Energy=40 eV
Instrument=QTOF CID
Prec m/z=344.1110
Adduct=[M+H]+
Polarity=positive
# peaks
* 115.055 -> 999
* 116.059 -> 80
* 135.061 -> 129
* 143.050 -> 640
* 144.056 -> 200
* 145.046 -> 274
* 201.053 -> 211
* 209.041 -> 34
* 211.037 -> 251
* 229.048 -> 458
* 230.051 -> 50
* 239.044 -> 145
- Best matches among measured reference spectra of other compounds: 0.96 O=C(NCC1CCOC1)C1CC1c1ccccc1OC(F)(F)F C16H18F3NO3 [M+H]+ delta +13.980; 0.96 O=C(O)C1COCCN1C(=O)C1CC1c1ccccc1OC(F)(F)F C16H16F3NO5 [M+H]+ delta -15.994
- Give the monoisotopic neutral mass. 343.1031
- Formula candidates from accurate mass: C11H22FN3O4S2 (+0.4 ppm), C16H16F3NO4 (+1.7 ppm), C12H23FNO5PS (+5.4 ppm), C9H19F2N7OS2 (-6.8 ppm), C10H15FN9O2P (-9.7 ppm); 71 CHNOPSFCl formulas within 10 ppm
- Based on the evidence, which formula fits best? C16H16F3NO4
- For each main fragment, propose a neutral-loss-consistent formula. 229.048 C11H8F3O2+, 211.037 C11H6F3O+, 209.041 C11H7F2O2+, 201.053 C10H8F3O+, 145.046 C7H7F2O+
- Please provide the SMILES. O=C(NC1(C(=O)O)CCC1)C1CC1c1ccccc1OC(F)(F)F
